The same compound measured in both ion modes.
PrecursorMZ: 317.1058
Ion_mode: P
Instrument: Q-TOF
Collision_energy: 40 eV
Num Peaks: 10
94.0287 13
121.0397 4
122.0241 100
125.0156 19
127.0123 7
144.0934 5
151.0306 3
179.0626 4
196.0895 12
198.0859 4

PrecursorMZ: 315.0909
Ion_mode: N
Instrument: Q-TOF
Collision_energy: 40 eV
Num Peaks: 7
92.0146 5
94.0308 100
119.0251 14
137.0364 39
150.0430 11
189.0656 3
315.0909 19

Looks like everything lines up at 316.0985 from 317.1058 as [M+H]+, 316.0982 from 315.0909 as [M-H]- neutral.
1. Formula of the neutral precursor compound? C17H17ClN2O2
2. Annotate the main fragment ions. from the [M-H]- precursor, 150.0430 C7H6N2O2-; 137.0364 C6H5N2O2-; 119.0251 C6H3N2O-; 94.0308 C5H4NO-; 92.0146 C5H2NO-
3. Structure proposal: O=C(c1cccnc1O)N1CCCC1Cc1ccccc1Cl
